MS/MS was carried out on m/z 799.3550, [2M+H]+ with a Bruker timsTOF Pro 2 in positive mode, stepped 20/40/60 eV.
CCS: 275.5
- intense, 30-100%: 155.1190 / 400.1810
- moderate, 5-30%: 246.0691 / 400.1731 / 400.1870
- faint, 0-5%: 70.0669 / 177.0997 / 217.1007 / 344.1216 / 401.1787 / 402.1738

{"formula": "C20H25N5O2S", "fragments": "155.1190 C8H15N2O+, 70.0669 C4H8N+", "rdbe": "11", "groups": "amide, urea, benzene ring, pyrrolidine", "smiles": "CC(C)(c1ccccc1)c1nnc(NC(=O)N2CCCC2C(=O)NC2CC2)s1", "name": "N2-cyclopropyl-N1-[5-(2-phenylpropan-2-yl)-1,3,4-thiadiazol-2-yl]pyrrolidine-1,2-dicarboxamide"}
